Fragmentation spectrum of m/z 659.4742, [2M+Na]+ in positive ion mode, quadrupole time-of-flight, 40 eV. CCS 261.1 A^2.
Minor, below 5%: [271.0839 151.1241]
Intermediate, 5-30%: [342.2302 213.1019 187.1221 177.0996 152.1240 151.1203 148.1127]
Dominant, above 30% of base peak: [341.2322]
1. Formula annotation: C18H30N4O
2. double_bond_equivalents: 6
3. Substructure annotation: tertiary amine; aniline nitrogen; urea; benzene ring
4. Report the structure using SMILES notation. Cc1ccc(CNC(=O)NC2CCC(N(C)C)C2)c(N(C)C)c1
